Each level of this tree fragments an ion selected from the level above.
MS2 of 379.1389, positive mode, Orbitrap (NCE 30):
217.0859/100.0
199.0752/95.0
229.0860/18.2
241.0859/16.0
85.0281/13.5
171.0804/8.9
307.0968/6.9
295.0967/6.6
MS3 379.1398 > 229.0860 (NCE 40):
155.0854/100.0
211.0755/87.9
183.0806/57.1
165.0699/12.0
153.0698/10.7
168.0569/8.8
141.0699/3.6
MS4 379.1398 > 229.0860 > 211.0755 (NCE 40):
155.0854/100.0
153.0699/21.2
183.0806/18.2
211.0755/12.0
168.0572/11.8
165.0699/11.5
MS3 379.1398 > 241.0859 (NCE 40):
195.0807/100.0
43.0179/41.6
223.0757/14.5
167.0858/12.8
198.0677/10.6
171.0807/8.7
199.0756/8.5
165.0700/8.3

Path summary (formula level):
C19H23O8+ -(C5H10O5)-> C14H13O3+ -(H2O)-> C14H11O2+
C19H23O8+ -(C4H10O5)-> C15H13O3+
Precursor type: [M+H]+
Composition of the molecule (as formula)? C19H22O8
Compound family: Carbohydrates and carbohydrate conjugates
Tentative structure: CC(=O)c1c(C)cc2cccc(O)c2c1OC1OC(CO)C(O)C(O)C1O
What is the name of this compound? Ethanone, 1-[1-(beta-D-glucopyranosyloxy)-8-hydroxy-3-methyl-2-naphthalenyl]-
